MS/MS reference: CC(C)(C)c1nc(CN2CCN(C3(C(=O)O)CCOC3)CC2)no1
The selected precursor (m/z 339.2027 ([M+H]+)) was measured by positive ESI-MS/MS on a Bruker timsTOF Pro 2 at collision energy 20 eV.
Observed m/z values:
strong (>30%): 213.1237 339.2035
medium (5-30%): 98.0840 197.0924 293.1971
Ion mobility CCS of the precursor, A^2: 185.7
